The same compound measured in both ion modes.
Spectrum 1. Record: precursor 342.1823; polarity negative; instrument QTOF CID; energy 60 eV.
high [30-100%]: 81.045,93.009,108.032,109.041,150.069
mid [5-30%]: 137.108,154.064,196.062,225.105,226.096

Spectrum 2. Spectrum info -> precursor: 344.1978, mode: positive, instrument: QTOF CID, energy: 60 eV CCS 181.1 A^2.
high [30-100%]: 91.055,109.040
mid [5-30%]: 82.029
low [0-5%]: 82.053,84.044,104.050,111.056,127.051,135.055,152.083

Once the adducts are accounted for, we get 343.1896 from 342.1823 as [M-H]-; 343.1905 from 344.1978 as [M+H]+.
Formula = C19H25N3O3
Fragments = from the [M-H]- precursor, 150.069 C7H8N3O-; 137.108 C8H13N2-; 109.041 C5H5N2O-; 108.032 C5H4N2O-; 81.045 C4H5N2-
Smiles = Cc1c(C(=O)N(Cc2ccccc2)C(C)C(=O)O)cnn1C(C)(C)C
Name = 2-[N-benzyl-1-(1-tert-butyl-5-methyl-1H-pyrazol-4-yl)formamido]propanoic acid
